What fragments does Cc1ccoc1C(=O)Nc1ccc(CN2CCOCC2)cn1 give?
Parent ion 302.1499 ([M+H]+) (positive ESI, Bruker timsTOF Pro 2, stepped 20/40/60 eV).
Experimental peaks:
100.0763 12
109.0290 100
110.0606 4
135.0558 5
215.0826 42
217.0981 62
284.1402 4
302.1503 66
CCS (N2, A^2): 175.4
